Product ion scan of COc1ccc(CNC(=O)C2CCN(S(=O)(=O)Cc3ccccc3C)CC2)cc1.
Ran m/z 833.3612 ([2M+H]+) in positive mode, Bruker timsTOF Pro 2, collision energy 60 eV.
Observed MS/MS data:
dominant (above 30% of base peak): m/z 179.107, 121.065 [C8H9O+], 111.985, 105.071 [C8H9+]
intermediate (5-30%): m/z 271.146, 225.127, 216.140, 139.088 [C7H11N2O+], 113.981, 91.057
minor (below 5%): m/z 69.071 [C5H9+]
